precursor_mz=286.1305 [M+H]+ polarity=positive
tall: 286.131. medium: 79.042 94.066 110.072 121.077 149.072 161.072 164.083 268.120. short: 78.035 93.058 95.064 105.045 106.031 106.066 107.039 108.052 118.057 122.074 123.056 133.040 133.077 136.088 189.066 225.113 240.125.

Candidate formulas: C14H15N5O2 (+2.3 ppm), C9H21FN3O4P (-7.5 ppm), C11H25ClNO3P (-9.9 ppm), C8H20ClN5O4 (+10.0 ppm); 22 CHNOPSFCl formulas within 10 ppm
What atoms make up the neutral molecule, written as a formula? C14H15N5O2
Can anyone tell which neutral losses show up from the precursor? H2O (water) to 268.120
Top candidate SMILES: C1(NC(=O)c2ccncc2)CCN(c2cnn(C)c2)C1=O
Which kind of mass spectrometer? Bruker timsTOF Pro 2
Energy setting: 20/40/60 eV combined
CCS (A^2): 179.1
